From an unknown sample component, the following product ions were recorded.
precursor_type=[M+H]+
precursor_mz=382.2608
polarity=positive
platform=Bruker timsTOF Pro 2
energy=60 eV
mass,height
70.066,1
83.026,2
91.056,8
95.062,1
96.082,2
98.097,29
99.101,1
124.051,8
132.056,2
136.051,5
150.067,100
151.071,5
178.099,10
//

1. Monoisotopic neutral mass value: 381.2529
2. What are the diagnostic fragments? 91.056 = benzyl/tropylium
3. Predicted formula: C22H31N5O
4. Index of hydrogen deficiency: 10
5. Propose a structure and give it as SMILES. CN1CCC(N(Cc2ccccc2)C(=O)Nc2cc(C3CCC3)nn2C)CC1
